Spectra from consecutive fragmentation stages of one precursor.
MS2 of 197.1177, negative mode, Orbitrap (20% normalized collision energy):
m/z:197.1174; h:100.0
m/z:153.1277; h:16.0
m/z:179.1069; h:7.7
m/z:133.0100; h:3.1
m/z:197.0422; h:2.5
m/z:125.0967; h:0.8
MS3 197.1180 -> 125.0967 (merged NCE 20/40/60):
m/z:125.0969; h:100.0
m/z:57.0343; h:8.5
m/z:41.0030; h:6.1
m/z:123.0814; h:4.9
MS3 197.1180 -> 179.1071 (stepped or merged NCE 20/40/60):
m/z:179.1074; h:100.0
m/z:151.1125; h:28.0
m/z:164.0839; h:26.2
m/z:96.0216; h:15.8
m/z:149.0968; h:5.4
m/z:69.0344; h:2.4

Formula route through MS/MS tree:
C11H17O3- -(C3H4O2)-> C8H13O-
C11H17O3- -(H2O)-> C11H15O2-
1. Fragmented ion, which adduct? [M-H]-
2. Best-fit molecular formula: C11H18O3
3. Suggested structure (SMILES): O=C(O)C1CC(O)(C2CCCCC2)C1
